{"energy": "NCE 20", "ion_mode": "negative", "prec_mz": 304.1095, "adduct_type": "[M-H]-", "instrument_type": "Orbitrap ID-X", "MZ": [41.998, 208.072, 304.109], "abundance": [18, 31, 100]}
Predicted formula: C15H16FN3O3. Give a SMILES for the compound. c1(F)ccccc1C1NC(=O)NC2=C1C(=O)N(CCOC)C2.
